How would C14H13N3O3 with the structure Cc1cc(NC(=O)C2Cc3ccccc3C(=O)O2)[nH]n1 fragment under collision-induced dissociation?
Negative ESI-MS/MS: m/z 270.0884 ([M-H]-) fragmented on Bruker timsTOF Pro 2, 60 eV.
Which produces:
77.039:3[C6H5-] 96.057:28[C4H6N3-] 120.019:7[C5H2N3O-] 122.036:100[C5H4N3O-]
